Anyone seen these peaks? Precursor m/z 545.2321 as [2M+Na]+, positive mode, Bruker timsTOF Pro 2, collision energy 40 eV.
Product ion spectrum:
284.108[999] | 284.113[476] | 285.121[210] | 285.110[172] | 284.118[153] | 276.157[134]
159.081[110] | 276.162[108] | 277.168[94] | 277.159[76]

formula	C12H15N5O2
smiles	c1(C(=O)NC2CC2(C)C)n[nH]c2c(=O)n(C)cnc12
name	N-[(1S)-2,2-dimethylcyclopropyl]-6-methyl-7-oxo-1H,6H,7H-pyrazolo[4,3-d]pyrimidine-3-carboxamide
